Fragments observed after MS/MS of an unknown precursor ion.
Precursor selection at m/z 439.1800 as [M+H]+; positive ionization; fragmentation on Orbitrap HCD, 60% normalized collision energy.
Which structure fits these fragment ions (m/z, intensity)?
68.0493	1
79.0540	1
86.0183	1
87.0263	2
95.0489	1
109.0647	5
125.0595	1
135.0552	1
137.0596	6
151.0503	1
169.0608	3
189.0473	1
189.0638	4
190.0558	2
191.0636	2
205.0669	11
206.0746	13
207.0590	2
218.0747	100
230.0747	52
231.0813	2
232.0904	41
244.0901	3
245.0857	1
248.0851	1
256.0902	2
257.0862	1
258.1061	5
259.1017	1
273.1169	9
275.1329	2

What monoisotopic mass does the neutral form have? 438.1726
Report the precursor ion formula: C23H27N4O3S+
Fragment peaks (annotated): 273.1169 C14H17N4S+, 258.1061 C14H16N3S+, 232.0904 C12H14N3S+, 230.0747 C12H12N3S+, 218.0747 C11H12N3S+, 206.0746 C10H12N3S+, 137.0596 C8H9O2+, 109.0647 C7H9O+
Fragment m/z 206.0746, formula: C10H12N3S+
What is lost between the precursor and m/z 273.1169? C9H10O3
Best-fit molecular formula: C23H26N4O3S
Sum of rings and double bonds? 13
Detected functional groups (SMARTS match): amide; methoxy; aniline nitrogen; benzene ring; pyridine; piperazine; thiazole
SMILES: COc1ccc(OCC(=O)N2CCN(c3ccc(-c4nc(C)c(C)s4)cn3)CC2)cc1
Identify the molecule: 1-{4-[5-(4,5-DIMETHYL-1,3-THIAZOL-2-YL)PYRIDIN-2-YL]PIPERAZIN-1-YL}-2-(4-METHOXYPHENOXY)ETHAN-1-ONE
